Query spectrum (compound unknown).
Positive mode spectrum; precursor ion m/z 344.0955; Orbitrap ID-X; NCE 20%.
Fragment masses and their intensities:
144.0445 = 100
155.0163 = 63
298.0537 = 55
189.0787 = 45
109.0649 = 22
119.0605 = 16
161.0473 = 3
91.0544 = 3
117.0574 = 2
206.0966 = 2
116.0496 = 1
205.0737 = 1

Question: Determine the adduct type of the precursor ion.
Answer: [M+H]+
Question: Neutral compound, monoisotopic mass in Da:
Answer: 343.0878
Question: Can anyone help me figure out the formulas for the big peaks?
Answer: 298.0537 C16H12NO3S+, 155.0163 C7H7O2S+, 144.0445 C9H6NO+
Question: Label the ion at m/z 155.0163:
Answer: C7H7O2S+
Question: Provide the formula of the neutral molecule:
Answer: C18H17NO4S
Question: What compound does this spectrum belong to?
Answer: NOD-IN-1
Question: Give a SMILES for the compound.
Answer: CCOC(=O)c1cc2ccccc2n1S(=O)(=O)c1ccc(C)cc1
